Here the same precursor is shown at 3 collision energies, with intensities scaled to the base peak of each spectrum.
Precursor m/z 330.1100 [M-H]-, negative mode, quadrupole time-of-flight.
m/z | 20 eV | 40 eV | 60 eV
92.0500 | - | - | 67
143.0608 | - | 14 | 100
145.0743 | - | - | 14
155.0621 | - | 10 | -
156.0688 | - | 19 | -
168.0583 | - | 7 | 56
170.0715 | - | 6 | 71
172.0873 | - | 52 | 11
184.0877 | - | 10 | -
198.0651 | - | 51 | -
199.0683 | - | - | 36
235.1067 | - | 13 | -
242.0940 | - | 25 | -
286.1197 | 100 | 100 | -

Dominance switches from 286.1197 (C15H16N3O3-) to 143.0608 (C9H7N2-) across the collision energy range.
- Write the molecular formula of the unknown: C16H17N3O5
- Assigned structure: O=C(O)c1ccn(-c2cccc(CNC(=O)C3COCCO3)c2)n1
- Which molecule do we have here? 1-(3-{[(1,4-dioxan-2-yl)formamido]methyl}phenyl)-1H-pyrazole-3-carboxylic acid
